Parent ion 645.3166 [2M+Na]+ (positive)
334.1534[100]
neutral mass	311.1634
formula	C18H21N3O2
instrument	Bruker timsTOF Pro 2
collision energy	stepped 20/40/60 eV
ccs	242.2
